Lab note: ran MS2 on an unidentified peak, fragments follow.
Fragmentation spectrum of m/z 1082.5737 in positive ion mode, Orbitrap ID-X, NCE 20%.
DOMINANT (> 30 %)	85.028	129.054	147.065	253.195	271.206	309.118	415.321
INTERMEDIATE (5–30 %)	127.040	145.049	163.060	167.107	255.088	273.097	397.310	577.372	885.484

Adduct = [M+NH4]+
Formula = C51H84O23
Smiles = CC(CCC1(O)OC2CC3C4CC=C5CC(OC6OC(CO)C(OC7OC(CO)C(O)C(O)C7O)C(O)C6OC6OC(C)C(O)C(O)C6O)CCC5(C)C4CCC3(C)C2C1C)COC1OC(CO)C(O)C(O)C1O
Name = Protodeltonin
